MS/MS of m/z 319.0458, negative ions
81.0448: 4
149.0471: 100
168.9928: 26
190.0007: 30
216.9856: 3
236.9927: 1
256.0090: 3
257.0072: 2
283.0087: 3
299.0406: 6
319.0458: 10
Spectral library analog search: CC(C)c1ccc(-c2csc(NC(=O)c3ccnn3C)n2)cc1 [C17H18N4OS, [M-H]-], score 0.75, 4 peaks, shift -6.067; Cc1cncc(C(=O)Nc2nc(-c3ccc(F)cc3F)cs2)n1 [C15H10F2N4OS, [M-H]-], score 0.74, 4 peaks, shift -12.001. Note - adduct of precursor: [M-H]-. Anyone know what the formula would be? C14H10F2N4OS. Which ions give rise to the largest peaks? 299.0406 C14H8FN4OS-; 190.0007 C9H3FN2S-; 81.0448 C4H5N2-. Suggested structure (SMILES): Cn1nccc1C(=O)Nc1nc(-c2cc(F)ccc2F)cs1. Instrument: Bruker timsTOF Pro 2. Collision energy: 40 eV. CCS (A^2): 181.8.
